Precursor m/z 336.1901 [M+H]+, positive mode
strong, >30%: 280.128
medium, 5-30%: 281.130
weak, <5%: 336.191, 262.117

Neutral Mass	335.1821
Formula	C15H24F3N3O2
Fragments	280.128 C11H17F3N3O2+
Rdbe	4
Smiles	CC(C)(C)c1cc(NC(=O)COCC(F)(F)F)n(C(C)(C)C)n1
Instrument	Bruker timsTOF Pro 2
Collision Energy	20 eV
Ccs	178.0
